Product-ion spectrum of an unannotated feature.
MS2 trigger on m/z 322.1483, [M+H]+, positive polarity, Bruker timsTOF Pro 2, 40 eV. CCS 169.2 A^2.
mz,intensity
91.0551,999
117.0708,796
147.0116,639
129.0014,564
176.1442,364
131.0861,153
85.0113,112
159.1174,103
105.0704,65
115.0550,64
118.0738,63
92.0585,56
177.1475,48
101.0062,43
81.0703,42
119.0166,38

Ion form [M+H]+; neutral M computed as 322.1483 - 1.0073 = 321.1410.
A 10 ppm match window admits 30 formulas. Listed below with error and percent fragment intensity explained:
C14H24FNO4S +0.1 ppm, 69%
C17H23NO3S +3.6 ppm, 93%
C11H24N5O2PS +6.8 ppm, 69%
C10H20FN7O2S +8.4 ppm, 80%
best_formula=C17H23NO3S ppm_error=+3.6 rdbe=7
So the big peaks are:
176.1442 C12H18N+, loss of C5H6O3S
159.1174 C12H15+, loss of C5H9NO3S
147.0116 C5H7O3S+, loss of C12H17N
131.0861 C10H11+, loss of C7H13NO3S
129.0014 C5H5O2S+, loss of C12H19NO
117.0708 C9H9+, loss of C8H15NO3S
91.0551 C7H7+, loss of C10H17NO3S; benzyl/tropylium
Compound: O=C(C1CCS(=O)(=O)C1)N1CCCC1CCc1ccccc1; Formula: C17H23NO3S
